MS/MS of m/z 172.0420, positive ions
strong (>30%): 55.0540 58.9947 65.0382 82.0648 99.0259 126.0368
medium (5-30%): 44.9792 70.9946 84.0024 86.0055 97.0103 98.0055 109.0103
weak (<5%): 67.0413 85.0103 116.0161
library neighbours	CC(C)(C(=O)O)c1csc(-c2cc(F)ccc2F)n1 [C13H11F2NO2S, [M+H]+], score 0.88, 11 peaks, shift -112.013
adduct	[M+H]+
candidate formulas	C4H7F2NO4 (+2.4 ppm), C7H9NO2S (-4.0 ppm)
formula	C7H9NO2S
neutral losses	CH2O2 (formic acid (or H2O + CO)) to 126.0368
smiles	CC(C)c1scnc1C(=O)O
instrument	Orbitrap ID-X
collision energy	60% (normalized)
